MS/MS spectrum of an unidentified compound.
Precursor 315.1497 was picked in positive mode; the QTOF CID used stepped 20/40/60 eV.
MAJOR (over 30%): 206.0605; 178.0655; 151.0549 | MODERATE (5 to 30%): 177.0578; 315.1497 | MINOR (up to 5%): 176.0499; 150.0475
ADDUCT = [M+H-H2O]+
FORMULA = C21H20N2O2
SMILES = N#Cc1ccccc1-c1ccccc1C(=O)N1CCC(O)(C2CC2)C1
